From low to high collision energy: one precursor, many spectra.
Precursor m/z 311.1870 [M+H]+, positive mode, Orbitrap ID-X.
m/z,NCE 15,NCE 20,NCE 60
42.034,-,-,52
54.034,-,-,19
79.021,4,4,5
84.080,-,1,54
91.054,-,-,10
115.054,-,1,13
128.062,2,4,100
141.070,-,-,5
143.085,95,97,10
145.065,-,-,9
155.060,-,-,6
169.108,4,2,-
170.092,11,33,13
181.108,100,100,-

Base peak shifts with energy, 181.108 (C8H13N4O+) first, then 128.062 (C10H8+) at the top of the ramp.
- Main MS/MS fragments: 181.108 C8H13N4O+; 143.085 C11H11+; 128.062 C10H8+; 115.054 C9H7+; 84.080 C5H10N+; 54.034 C3H4N+; 42.034 C2H4N+
- Write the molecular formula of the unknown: C18H22N4O
- Proposed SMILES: Cc1c(C(=O)N2CC=C(c3ccccc3)CC2)nnn1C(C)C
